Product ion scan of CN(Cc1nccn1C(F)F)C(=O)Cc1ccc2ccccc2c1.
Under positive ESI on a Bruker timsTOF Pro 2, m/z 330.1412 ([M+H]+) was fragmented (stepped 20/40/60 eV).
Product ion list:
69.0449:39 (C3H5N2+)
81.0449:28 (C4H5N2+)
115.0548:104
119.0420:999 (C4H5F2N2+)
131.0421:99 (C5H5F2N2+)
141.0705:565
162.0843:661 (C6H10F2N3+)
330.1417:264 (C18H18F2N3O+)
CCS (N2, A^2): 174.2
